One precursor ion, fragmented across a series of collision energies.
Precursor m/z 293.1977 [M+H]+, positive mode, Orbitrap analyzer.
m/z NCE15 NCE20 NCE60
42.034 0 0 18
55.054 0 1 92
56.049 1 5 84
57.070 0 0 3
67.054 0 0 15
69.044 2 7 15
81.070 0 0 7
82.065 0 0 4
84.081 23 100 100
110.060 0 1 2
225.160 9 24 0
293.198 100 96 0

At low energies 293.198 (C15H25N4O2+) dominates the spectrum; 84.081 (C5H10N+) does so at high energies.
1. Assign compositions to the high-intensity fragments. 225.160 C12H21N2O2+; 84.081 C5H10N+; 69.044 C3H5N2+; 67.054 C5H7+; 56.049 C3H6N+; 55.054 C4H7+; 42.034 C2H4N+
2. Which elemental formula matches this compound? C15H24N4O2
3. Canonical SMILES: O=C(NC1CCC(O)CC1)N1CCC(n2ccnc2)CC1
